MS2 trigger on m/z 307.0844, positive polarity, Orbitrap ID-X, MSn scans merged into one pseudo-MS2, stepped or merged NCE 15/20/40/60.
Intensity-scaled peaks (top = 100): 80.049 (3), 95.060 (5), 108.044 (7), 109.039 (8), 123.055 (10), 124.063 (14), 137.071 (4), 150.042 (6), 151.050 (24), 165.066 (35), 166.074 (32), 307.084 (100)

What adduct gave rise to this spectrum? [M+H]+. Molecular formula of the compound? C15H15ClN2O3. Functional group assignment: amide, methoxy, benzene ring, pyridine, aryl chloride. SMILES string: c1c(Cl)ccc(OCC(=O)Nc2ccc(OC)nc2)c1C.
